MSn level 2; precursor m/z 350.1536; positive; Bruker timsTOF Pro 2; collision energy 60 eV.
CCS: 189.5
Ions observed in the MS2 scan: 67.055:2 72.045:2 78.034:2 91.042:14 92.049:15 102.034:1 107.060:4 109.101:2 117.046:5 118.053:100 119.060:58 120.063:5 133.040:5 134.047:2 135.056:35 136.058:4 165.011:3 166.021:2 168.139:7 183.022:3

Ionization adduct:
[M+H]+
What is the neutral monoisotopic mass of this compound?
349.1460
Ion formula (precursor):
C17H24N3O3S+
Peak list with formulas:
168.139 C10H18NO+; 119.060 C7H7N2+; 118.053 C7H6N2+; 92.049 C6H6N+; 91.042 C6H5N+
Identify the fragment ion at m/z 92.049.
C6H6N+
Product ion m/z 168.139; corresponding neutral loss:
C7H6N2O2S
What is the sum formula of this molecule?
C17H23N3O3S
Rings/DBs:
8
Moieties:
sulfonamide, pyridine, morpholine
Proposed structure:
c12cccnc1[nH]cc2S(=O)(=O)N1CCOC2(CCCCCC2)C1
What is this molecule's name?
4-{1H-pyrrolo[2,3-b]pyridine-3-sulfonyl}-1-oxa-4-azaspiro[5.6]dodecane
